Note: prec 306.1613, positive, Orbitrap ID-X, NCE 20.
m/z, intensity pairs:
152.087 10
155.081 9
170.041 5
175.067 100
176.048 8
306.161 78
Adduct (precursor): [M+H]+. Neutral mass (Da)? 305.1540. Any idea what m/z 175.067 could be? C10H8FN2+. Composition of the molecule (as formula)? C16H20FN3O2. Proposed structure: OCCC1COCCN1Cc1ccn(-c2cccc(F)c2)n1.
